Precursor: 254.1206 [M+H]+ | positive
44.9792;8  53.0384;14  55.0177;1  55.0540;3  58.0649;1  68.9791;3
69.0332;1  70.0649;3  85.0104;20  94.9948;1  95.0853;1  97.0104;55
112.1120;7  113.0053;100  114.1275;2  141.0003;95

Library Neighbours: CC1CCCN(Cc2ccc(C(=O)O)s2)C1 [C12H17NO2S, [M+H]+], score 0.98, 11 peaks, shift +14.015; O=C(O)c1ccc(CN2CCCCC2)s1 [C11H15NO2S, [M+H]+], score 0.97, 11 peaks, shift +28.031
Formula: C13H19NO2S
Precursor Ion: C13H20NO2S+
Smiles: CC1CCCC(C)N1Cc1ccc(C(=O)O)s1
Instrument: Orbitrap ID-X
Collision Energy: NCE 60
